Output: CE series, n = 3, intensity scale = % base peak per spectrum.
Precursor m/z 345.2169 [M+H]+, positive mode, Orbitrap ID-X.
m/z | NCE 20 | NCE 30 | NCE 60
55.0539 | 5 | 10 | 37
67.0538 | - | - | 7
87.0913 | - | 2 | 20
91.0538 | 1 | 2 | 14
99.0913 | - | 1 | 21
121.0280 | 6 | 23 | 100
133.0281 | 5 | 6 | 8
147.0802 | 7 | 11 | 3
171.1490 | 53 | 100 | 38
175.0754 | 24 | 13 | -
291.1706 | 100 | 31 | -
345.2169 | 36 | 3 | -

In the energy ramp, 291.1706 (C16H23N2O3+) starts as the base peak and 121.0280 (C7H5O2+) ends as it.
{"fragments": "291.1706 C16H23N2O3+, 175.0754 C11H11O2+, 171.1490 C9H19N2O+, 147.0802 C10H11O+, 121.0280 C7H5O2+, 99.0913 C5H11N2+, 91.0538 C7H7+, 87.0913 C4H11N2+", "formula": "C20H28N2O3", "name": "1-[2-(cyclopropylmethoxy)benzoyl]-4-(oxan-4-yl)piperazine", "smiles": "O=C(c1ccccc1OCC1CC1)N1CCN(C2CCOCC2)CC1"}
